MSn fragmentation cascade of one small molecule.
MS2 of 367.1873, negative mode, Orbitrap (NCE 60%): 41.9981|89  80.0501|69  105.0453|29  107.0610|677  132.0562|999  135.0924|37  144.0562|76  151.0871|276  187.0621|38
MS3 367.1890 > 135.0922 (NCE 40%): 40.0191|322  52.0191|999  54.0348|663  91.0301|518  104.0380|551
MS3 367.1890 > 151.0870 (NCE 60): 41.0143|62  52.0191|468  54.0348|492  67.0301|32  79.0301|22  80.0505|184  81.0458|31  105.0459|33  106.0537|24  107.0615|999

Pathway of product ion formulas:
C19H23N6O2- -(C11H12N4O2)-> C8H11N2-
C19H23N6O2- -(C11H12N4O)-> C8H11N2O-
What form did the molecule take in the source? [M-H]-. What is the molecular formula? C19H24N6O2. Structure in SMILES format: CCn1nc2c(c1C(=O)NCc1nnc3ccc(C)cn13)CC(C)OC2C.
